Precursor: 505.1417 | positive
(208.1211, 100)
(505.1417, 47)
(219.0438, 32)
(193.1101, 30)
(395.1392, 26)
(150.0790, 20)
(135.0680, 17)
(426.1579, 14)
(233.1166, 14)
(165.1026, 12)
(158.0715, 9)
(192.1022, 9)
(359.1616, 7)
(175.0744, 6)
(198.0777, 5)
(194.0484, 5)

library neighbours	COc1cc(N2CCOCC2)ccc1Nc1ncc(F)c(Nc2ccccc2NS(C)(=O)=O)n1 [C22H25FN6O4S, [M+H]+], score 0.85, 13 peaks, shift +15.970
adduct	[M+H]+
formula	C22H25ClN6O4S
fragments	395.1392 C20H20ClN6O+, 359.1616 C20H19N6O+, 198.0777 C10H8N5+, 192.1022 C11H14NO2+, 165.1026 C9H13N2O+
class	Morpholines
smiles	COc1cc(N2CCOCC2)ccc1Nc1ncc(Cl)c(Nc2ccccc2NS(C)(=O)=O)n1
instrument	Orbitrap ID-X
collision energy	stepped or merged NCE 20/45/60
